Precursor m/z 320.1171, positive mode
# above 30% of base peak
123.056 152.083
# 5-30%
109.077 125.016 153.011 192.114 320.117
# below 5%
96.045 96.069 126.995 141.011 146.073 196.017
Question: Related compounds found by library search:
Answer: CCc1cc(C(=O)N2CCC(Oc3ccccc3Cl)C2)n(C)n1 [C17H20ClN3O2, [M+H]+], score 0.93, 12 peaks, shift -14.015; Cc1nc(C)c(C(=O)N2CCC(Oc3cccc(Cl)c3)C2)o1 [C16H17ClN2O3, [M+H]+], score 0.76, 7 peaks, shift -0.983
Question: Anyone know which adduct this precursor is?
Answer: [M+H]+
Question: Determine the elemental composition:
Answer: C16H18ClN3O2
Question: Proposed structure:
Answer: Cc1cc(C(=O)N2CCC(Oc3cccc(Cl)c3)C2)n(C)n1
Question: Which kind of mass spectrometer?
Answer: Bruker timsTOF Pro 2
Question: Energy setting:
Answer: 40 eV
Question: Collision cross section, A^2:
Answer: 170.5
